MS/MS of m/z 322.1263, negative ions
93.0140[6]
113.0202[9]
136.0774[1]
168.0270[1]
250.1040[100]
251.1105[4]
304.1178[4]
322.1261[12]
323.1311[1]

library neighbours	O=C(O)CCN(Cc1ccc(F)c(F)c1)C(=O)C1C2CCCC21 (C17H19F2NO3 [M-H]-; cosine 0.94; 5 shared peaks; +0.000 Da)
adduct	[M-H]-
neutral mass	323.1333
formula	C17H19F2NO3
fragments	304.1178 C17H16F2NO2-; 113.0202 C6H3F2-; 93.0140 C6H2F-
smiles	O=C(O)CCN(Cc1ccc(F)c(F)c1)C(=O)C1CC1C1CC1
instrument	Bruker timsTOF Pro 2
collision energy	stepped 20/40/60 eV
ccs	187.2
